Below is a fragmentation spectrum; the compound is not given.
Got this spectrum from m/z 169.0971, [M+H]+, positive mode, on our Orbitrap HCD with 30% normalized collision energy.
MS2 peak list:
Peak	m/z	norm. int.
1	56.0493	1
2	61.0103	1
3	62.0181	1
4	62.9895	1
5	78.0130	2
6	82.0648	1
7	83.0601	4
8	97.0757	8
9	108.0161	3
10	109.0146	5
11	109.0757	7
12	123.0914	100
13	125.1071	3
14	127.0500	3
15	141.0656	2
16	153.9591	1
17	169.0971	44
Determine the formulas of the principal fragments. 125.1071 C7H13N2+; 123.0914 C7H11N2+; 109.0757 C6H9N2+; 97.0757 C5H9N2+
Neutral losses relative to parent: CO2 (carbon dioxide) to 125.1071; CH2O2 (formic acid (or H2O + CO)) to 123.0914; C2H4O2 (acetic acid) to 109.0757
Which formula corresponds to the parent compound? C8H12N2O2
Substructures: carboxylic acid, pyrazole
In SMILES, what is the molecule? Cc1nn(C)c(C)c1CC(=O)O
